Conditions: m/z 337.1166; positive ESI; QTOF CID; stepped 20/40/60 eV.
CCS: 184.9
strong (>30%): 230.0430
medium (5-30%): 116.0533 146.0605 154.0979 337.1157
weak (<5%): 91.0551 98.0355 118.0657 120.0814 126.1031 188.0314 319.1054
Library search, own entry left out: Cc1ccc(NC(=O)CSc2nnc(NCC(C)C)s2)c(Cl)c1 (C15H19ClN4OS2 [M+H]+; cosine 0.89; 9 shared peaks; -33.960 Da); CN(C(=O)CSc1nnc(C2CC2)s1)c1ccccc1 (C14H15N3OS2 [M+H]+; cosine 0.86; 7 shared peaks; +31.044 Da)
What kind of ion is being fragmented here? [M+H]+
Exact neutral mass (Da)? 336.1079
Empirical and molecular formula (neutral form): C15H20N4OS2
Proposed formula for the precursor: C15H21N4OS2+
Fragment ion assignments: 230.0430 C8H12N3OS2+; 188.0314 C6H10N3S2+; 146.0605 C9H8NO+; 118.0657 C8H8N+
Double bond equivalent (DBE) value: 8
Functional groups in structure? amide, thioether, benzene ring
Assigned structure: c1(C)ccccc1NC(=O)CSc1nnc(NCC(C)C)s1
So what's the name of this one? N-(2-methylphenyl)-2-({5-[(2-methylpropyl)amino]-1,3,4-thiadiazol-2-yl}sulfanyl)acetamide
